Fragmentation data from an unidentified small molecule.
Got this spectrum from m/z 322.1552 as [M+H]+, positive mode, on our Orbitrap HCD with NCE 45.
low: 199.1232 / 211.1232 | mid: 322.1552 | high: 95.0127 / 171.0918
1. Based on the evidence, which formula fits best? C19H19N3O2
2. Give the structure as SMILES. Cc1cccc(-c2cc3n(n2)CCCN(C(=O)c2ccoc2)C3)c1
